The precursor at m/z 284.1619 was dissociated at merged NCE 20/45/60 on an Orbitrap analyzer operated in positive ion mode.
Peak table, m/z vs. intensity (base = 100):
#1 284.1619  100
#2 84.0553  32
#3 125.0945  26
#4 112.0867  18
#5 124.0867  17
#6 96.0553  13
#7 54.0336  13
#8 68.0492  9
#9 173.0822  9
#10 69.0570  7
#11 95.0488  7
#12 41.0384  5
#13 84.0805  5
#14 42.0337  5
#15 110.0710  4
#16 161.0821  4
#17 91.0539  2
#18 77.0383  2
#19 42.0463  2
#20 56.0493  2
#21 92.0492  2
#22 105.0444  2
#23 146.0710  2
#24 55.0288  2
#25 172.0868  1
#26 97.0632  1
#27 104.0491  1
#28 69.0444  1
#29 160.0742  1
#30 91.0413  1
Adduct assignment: [M+H]+
What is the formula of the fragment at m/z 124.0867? C6H10N3+
Are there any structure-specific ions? 77.0383 = phenyl
Top-ranked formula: C14H17N7
Equivalents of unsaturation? 10
Structure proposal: CCn1nnc(C)c1CNc1cnn(-c2ccccc2)n1
